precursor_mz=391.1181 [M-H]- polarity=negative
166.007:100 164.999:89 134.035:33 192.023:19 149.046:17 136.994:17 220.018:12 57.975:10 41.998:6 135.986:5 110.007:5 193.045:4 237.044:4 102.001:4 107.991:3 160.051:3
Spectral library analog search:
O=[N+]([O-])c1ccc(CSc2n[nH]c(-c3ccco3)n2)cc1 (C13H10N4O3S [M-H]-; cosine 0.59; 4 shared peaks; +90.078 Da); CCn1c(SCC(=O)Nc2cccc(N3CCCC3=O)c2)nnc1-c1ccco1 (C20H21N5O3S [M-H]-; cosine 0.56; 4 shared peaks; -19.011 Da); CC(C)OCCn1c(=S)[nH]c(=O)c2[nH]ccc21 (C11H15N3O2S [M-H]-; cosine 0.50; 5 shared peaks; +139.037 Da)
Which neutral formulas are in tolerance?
C16H20N6O4S (-3.3 ppm), C17H25ClO8 (+4.0 ppm), C13H29O9PS (-4.1 ppm); 79 CHNOPSFCl formulas within 5 ppm
From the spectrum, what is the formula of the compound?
C16H20N6O4S
Structure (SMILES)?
c1(-c2ccco2)nnc(SC(C)C(=O)NC(=O)NC2CC2)n1CCC(N)=O
Instrument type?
Orbitrap ID-X
Energy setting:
NCE 60
